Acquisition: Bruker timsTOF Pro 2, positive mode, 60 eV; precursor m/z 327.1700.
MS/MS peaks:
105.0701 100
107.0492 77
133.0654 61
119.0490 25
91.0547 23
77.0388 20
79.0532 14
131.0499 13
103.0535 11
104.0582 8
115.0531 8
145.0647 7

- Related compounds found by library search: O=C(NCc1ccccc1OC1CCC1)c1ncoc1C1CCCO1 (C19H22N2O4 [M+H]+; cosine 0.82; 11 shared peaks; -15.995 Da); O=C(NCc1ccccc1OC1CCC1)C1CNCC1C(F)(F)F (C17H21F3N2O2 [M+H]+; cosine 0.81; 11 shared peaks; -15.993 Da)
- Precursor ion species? [M+H]+
- What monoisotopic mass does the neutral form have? 326.1630
- Candidate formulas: C16H26ClF3O (+0.9 ppm), C19H22N2O3 (-1.0 ppm), C7H19F5N8O (+7.7 ppm); 40 CHNOPSFCl formulas within 10 ppm
- What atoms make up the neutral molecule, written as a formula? C19H22N2O3
- Give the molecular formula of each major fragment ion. 133.0654 C9H9O+, 131.0499 C9H7O+, 119.0490 C8H7O+, 107.0492 C7H7O+, 105.0701 C8H9+, 91.0547 C7H7+, 79.0532 C6H7+, 77.0388 C6H5+
- Diagnostic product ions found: 91.0547 = benzyl/tropylium, 77.0388 = phenyl
- Give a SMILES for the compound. CNC(=O)c1cccc(CNC2c3ccccc3OCC2CO)c1
